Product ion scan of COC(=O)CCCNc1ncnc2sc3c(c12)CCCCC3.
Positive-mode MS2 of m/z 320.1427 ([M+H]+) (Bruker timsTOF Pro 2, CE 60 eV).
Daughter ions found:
- strong: 190.043, 203.064, 204.062, 220.090
- medium: 101.060, 115.055, 116.060, 137.017, 160.099, 161.018, 175.032, 176.053, 178.045, 186.038, 188.042, 191.053, 218.076, 232.091
